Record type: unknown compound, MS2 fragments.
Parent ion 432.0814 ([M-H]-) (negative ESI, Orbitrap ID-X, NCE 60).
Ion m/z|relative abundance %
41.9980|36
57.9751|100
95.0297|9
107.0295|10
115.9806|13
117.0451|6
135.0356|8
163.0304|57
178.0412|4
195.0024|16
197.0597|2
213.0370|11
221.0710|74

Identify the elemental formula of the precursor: C23H15FN3O3S-. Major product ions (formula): 95.0297 C6H4F-, 57.9751 CNS-, 41.9980 CNO-. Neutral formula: C23H16FN3O3S. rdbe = 17. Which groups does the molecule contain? amide; ketone; thioether; benzene ring; aryl fluoride. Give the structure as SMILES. O=C(CSc1nnc(-c2cccc(F)c2)o1)Nc1ccccc1C(=O)c1ccccc1.
